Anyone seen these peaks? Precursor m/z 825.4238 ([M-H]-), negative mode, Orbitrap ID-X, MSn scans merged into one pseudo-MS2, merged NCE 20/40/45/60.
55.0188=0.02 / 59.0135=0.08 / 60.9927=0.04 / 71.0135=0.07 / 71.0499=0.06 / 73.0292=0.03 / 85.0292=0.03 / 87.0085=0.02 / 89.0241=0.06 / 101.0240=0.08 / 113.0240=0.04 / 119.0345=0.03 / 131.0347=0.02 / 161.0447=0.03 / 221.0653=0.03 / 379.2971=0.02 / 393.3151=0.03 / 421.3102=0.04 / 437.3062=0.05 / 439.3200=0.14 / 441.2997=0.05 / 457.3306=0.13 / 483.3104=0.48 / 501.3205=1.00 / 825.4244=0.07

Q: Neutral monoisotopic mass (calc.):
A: 826.4351
Q: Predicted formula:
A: C42H66O16
Q: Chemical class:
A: Lipids and lipid-like molecules > Prenol lipids > Terpene glycosides
Q: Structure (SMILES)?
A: C1(O)CCC2(C)C(CCC3(C)C2CC=C2C4C(C(=O)OC5OC(COC6OC(CO)C(O)C(O)C6O)C(O)C(O)C5O)(CCC(C)C4(C)O)CCC23C)C1(C)C(=O)O
